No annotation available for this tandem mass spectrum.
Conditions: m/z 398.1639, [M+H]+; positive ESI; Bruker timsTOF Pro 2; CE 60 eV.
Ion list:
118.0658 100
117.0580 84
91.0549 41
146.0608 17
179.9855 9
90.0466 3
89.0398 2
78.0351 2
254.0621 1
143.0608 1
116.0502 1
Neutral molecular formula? C22H24ClN3O2
Top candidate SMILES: CC1CCCCN1C(=O)c1ccc(NC(=O)C2(c3ccccn3)CC2)cc1Cl
Which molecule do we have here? N-[3-chloro-4-(2-methylpiperidine-1-carbonyl)phenyl]-1-(pyridin-2-yl)cyclopropane-1-carboxamide
